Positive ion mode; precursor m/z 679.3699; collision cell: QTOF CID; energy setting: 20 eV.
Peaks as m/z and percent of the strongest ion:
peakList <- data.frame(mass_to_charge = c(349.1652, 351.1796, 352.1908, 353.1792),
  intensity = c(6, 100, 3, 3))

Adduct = [2M+Na]+
Formula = C18H24N4O2
Rdbe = 9
